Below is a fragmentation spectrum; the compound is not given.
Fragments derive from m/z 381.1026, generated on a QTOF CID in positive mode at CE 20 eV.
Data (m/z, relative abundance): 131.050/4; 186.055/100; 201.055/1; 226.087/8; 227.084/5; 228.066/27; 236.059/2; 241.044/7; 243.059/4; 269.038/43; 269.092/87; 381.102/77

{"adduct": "[M+H]+", "neutral_mass": "380.0943", "formula": "C19H16N4O3S", "rdbe": "14", "smiles": "c1ccnc(SCc2c(C(=O)Nc3c(C)noc3C)oc3ccccc23)n1"}
